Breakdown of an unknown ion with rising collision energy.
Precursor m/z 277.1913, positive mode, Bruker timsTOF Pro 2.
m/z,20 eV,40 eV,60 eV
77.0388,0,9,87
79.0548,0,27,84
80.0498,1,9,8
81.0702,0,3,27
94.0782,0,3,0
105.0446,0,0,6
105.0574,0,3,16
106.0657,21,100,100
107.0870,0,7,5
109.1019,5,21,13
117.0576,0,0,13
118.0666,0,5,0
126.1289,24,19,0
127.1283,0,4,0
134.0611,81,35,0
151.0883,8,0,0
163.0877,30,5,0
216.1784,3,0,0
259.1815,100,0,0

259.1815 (C16H23N2O+) rules the low-energy spectrum, and 106.0657 (C7H8N+) rules the high-energy one.
1. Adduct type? [M+H]+
2. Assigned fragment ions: 259.1815 C16H23N2O+; 163.0877 C9H11N2O+; 134.0611 C8H8NO+; 126.1289 C8H16N+; 117.0576 C8H7N+; 109.1019 C8H13+; 106.0657 C7H8N+; 105.0574 C7H7N+
3. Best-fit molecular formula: C16H24N2O2
4. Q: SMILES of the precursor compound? CC1CCC(O)(CNC(=O)c2[nH]ccc2C2CC2)CC1
